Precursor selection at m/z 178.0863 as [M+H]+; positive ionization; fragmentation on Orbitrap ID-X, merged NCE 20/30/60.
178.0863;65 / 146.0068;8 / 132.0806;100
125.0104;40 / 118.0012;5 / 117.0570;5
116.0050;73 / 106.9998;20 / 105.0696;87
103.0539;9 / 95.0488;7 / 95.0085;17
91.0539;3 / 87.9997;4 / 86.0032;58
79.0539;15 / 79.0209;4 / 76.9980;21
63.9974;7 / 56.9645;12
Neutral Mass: 177.0790
Formula: C10H11NO2
Fragments: 132.0806 C9H10N+, 117.0570 C8H7N+, 105.0696 C8H9+, 103.0539 C8H7+, 91.0539 C7H7+, 79.0539 C6H7+
Smiles: O=C(O)CN1Cc2ccccc2C1
